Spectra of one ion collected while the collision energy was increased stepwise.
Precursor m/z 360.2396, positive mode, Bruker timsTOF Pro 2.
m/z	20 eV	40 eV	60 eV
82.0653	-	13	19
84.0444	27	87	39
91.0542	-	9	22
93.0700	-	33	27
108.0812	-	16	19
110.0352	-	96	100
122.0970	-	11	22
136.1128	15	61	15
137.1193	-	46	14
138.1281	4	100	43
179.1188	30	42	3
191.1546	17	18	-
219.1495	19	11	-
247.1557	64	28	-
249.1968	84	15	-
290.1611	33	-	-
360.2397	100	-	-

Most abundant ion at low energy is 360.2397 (C19H30N5O2+); at high energy it is 110.0352 (C4H4N3O+).
Question: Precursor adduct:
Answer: [M+H]+
Question: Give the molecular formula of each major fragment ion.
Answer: 290.1611 C14H20N5O2+, 249.1968 C15H25N2O+, 247.1557 C13H19N4O+, 219.1495 C13H19N2O+, 191.1546 C12H19N2+, 179.1188 C10H15N2O+, 138.1281 C9H16N+, 137.1193 C9H15N+
Question: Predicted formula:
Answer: C19H29N5O2
Question: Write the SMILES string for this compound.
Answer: Cc1n[nH]nc1C(=O)N1CCCC2C(NC(=O)CC3(C)CC3)C(C)(C)C21
